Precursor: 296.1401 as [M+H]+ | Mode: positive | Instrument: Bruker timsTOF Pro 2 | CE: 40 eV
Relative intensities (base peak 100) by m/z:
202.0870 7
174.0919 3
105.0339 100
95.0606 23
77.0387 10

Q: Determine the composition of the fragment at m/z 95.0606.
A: C5H7N2+
Q: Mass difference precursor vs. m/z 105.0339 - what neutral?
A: C10H13N3O
Q: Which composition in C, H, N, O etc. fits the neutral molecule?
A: C17H17N3O2
Q: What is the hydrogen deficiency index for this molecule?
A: 11
Q: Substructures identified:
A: amide, benzene ring, pyridine, pyrrolidine
Q: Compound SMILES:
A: O=C(Nc1ccncc1)C1CCCN1C(=O)c1ccccc1
